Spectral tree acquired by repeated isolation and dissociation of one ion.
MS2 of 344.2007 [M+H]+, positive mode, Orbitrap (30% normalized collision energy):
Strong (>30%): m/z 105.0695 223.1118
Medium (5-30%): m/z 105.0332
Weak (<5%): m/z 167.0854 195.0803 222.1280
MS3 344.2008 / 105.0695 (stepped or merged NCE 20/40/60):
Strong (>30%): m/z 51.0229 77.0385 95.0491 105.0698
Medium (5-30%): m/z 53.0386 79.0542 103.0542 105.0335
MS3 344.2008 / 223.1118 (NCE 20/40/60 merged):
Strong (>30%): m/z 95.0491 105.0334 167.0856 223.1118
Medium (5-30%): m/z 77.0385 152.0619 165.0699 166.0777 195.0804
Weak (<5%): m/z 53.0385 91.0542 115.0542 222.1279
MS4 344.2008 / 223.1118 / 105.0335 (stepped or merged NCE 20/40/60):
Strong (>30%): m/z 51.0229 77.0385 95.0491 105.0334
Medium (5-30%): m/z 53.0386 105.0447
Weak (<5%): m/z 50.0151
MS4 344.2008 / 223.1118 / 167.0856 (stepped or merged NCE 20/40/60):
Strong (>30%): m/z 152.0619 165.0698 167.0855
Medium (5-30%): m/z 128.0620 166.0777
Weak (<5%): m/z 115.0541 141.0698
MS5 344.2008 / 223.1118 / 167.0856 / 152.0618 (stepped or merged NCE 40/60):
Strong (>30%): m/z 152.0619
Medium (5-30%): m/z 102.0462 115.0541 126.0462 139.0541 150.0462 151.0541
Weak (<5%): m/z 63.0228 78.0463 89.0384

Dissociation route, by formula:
C24H26NO+, minus C16H17NO gives C8H9+
C24H26NO+, minus C8H11N gives C16H15O+, minus C9H10 gives C7H5O+
C24H26NO+, minus C8H11N gives C16H15O+, minus C3H4O gives C13H11+, minus CH3 gives C12H8+
- What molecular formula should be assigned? C24H25NO
- Deduced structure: C(O)(c1ccccc1)(c1ccccc1)C1CCN1C(C)c1ccccc1
